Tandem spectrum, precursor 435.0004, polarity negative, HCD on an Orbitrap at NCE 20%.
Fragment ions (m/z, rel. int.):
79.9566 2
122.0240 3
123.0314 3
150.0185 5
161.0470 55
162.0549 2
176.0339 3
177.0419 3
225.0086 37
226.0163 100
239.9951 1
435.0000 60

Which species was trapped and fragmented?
[M-H]-
Which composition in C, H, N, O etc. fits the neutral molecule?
C18H17BrN2O4S
What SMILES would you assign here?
Cc1cc2c(cc1S(=O)(=O)N1CCCc3cc(Br)ccc31)NC(=O)CO2
Name:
6-[(6-bromo-3,4-dihydroquinolin-1(2H)-yl)sulfonyl]-7-methyl-2H-1,4-benzoxazin-3(4H)-one
